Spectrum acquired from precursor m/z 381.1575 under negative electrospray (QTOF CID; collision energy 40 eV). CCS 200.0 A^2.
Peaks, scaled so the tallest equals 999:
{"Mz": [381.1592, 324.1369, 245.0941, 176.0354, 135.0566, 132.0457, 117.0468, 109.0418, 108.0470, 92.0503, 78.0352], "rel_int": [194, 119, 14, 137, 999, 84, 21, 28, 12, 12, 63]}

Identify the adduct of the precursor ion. [M-H]-
MolecularFormula: C20H22N4O4
Contained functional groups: amide, benzene ring, pyridine, morpholine
Predicted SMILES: N1(C(=O)c2cc(NC(=O)c3ccc(C(=O)NC)nc3)ccc2C)CCOCC1
